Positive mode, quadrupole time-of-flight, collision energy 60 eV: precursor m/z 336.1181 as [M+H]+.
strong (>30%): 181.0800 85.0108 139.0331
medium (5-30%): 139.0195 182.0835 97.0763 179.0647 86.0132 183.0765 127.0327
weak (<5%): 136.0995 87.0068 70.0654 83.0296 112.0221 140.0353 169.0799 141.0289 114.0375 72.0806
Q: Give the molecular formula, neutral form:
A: C16H18FN3O2S
Q: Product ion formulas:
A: 139.0195 C7H4FO2+, 127.0327 C5H7N2S+, 70.0654 C4H8N+
Q: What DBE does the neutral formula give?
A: 9
Q: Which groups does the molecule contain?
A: amide; phenol; benzene ring; pyrrolidine; thiazole; aryl fluoride
Q: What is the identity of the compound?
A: 2-fluoro-4-hydroxy-N-{2-[2-(pyrrolidin-1-yl)-1,3-thiazol-4-yl]ethyl}benzamide
Q: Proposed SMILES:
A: O=C(NCCc1csc(N2CCCC2)n1)c1ccc(O)cc1F
